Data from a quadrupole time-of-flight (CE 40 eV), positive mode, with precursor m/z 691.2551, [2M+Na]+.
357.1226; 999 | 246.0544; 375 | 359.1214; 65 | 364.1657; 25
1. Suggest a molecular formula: C17H19FN2O4
